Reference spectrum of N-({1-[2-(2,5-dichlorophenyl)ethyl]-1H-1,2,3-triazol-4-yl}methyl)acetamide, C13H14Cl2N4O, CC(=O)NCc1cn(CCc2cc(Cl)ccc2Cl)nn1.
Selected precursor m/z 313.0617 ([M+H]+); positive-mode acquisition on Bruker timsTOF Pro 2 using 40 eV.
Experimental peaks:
<mzs>102.0467 137.0156 149.0160 158.9765 162.0241 164.0396 170.9768 172.9922 190.0424 191.0490 197.9872 226.0190</mzs>
<intensities>56 154 38 1000 28 28 158 188 38 27 37 58</intensities>
<annotation>"C8H6+" "C8H6Cl+" "" "C7H5Cl2+" "" "" "C8H5Cl2+" "C8H7Cl2+" "" "" "" ""</annotation>
